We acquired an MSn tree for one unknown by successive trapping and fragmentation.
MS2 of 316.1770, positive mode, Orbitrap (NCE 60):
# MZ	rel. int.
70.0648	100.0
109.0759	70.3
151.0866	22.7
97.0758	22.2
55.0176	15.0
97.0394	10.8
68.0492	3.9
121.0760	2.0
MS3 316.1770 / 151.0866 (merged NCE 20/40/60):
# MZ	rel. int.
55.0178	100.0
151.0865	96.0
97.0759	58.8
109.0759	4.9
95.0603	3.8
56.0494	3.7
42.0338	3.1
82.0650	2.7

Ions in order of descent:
C16H22N5O2+, minus C8H11N3O gives C8H11N2O+
1. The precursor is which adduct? [M+H]+
2. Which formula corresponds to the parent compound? C16H21N5O2
3. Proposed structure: Cc1n[nH]c(C)c1CCC(=O)N1CCC(Oc2cccnn2)C1
